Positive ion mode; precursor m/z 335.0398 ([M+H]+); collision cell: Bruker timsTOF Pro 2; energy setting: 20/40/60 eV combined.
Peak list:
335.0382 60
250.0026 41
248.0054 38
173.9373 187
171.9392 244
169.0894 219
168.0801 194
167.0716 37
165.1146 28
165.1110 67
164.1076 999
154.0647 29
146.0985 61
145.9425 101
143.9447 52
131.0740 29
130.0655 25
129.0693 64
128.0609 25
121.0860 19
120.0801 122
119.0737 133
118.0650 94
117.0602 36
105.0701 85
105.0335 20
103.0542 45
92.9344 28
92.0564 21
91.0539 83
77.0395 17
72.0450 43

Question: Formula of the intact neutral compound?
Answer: C15H15BrN2O2
Question: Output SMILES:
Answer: O=C(c1cc(Br)c[nH]1)N1CCOC(c2ccccc2)C1
